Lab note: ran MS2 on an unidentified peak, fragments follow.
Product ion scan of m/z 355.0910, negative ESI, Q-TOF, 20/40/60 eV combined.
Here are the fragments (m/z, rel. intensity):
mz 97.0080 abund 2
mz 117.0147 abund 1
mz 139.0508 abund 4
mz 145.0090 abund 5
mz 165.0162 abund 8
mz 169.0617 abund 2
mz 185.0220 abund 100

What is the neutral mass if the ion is [M-H]-? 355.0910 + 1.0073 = 356.0983 Da.
formula_candidates=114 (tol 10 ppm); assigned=C16H15F3N2O4; error=-0.3 ppm; rdbe=9
How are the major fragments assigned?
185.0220 C9H4F3O-, loss of C7H10N2O3
165.0162 C9H3F2O-, loss of C7H11FN2O3
145.0090 C9H2FO-, loss of C7H12F2N2O3
139.0508 C6H7N2O2-, loss of C10H7F3O2
Fragment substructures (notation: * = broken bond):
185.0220 *C(=O)Cc1cccc(C(F)(F)F)c1
139.0508 *c1cc(=O)n(C)c(=O)n1C
In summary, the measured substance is Cn1c(COC(=O)Cc2cccc(C(F)(F)F)c2)cc(=O)n(C)c1=O, of composition C16H15F3N2O4.
